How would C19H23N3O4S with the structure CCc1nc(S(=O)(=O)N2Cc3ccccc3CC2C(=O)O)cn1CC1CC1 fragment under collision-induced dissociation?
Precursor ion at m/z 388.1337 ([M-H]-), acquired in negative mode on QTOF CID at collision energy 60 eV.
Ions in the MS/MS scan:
95.062 130
149.107 999
214.074 187
Ion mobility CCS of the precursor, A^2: 209.8
